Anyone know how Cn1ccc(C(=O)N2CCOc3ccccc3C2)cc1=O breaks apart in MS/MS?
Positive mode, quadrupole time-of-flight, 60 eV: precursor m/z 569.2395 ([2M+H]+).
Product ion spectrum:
- HIGH, > 30 %: 285.1229	179.0802	136.0375
- MID, 5–30 %: 191.0801	138.0548	110.0614	153.0680	148.0761	80.0497	108.0432	151.0848
Ion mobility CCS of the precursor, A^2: 225.2
